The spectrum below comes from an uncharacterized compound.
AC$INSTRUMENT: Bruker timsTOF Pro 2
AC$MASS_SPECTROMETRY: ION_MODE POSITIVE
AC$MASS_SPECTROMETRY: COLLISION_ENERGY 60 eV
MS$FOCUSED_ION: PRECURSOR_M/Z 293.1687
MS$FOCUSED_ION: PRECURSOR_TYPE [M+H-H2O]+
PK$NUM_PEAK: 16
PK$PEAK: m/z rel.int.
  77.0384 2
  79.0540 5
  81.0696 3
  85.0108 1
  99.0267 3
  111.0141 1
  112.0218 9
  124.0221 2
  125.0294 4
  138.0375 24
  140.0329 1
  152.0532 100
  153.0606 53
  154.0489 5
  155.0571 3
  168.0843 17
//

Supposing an [M+H-H2O]+ ion, M works out to 293.1687 + 17.0033 = 310.1720 Da.
The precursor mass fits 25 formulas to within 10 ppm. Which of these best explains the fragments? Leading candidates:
C16H26N2O2S +1.6 ppm, 96%
C13H27FN2O3S -2.1 ppm, 41%
C9H23FN8OS +6.5 ppm, 96%
C13H30N2O2S2 -9.3 ppm, 6%
Tie-break: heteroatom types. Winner C16H26N2O2S (+1.6 ppm, RDBE 5); runner-up C9H23FN8OS needs more element kinds.
Key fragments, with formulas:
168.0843 C9H14NS+, loss of C7H11NO
153.0606 C8H11NS+, loss of C8H14NO
152.0532 C8H10NS+, loss of C8H15NO
138.0375 C7H8NS+, loss of C9H17NO
112.0218 C5H6NS+, loss of C11H19NO
Likely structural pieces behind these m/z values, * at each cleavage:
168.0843 *C(C)c1nc(C(C)(C)C)cs1
138.0375 *c1nc(C(C)(C)C)cs1
112.0218 *c1csc(C(*)C)n1
All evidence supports C16H26N2O2S with the connectivity CC(NC(=O)CC(C)(O)C1CC1)c1nc(C(C)(C)C)cs1.
